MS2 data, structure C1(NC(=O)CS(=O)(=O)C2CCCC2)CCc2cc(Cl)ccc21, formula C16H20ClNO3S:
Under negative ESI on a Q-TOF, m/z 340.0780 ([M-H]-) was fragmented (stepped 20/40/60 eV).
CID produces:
m/e | int | Ion
:--- | :--- | :---
63.963 | 21 | O2S-
78.987 | 100 | CH3O2S-
133.033 | 4 | C5H9O2S-
147.049 | 100 | C6H11O2S-
149.016 | 4 | C9H6Cl-
208.053 | 6 | C11H11ClNO-
340.078 | 94 | C16H19ClNO3S-
CCS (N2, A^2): 180.8
